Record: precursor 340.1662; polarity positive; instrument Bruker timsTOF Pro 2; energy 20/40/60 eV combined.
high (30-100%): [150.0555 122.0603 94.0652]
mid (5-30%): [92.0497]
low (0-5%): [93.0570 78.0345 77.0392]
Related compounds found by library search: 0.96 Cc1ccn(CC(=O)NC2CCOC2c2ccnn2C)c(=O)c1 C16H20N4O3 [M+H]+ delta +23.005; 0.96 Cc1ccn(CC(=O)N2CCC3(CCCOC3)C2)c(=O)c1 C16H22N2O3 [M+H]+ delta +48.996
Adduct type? [M+H]+
Predicted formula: C19H21N3O3
Identify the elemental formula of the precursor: C19H22N3O3+
Which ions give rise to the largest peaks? 150.0555 C8H8NO2+; 122.0603 C7H8NO+; 94.0652 C6H8N+
Q: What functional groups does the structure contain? amide, lactam, benzene ring, pyridine
Best-matching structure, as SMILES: Cc1ccn(CC(=O)NC2CC(C)N(c3ccccc3)C2=O)c(=O)c1
